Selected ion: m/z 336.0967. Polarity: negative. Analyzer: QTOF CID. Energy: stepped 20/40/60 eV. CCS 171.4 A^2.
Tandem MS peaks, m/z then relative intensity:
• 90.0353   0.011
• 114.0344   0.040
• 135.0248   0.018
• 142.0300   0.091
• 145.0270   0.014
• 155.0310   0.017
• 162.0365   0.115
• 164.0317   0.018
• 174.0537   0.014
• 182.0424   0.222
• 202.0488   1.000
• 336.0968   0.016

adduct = [M-H]-
formula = C16H14F3N3O2
smiles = CC(C(=O)N1CCOc2ccc(C(F)(F)F)cc21)c1cncnc1
name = 2-(pyrimidin-5-yl)-1-[6-(trifluoromethyl)-3,4-dihydro-2H-1,4-benzoxazin-4-yl]propan-1-one
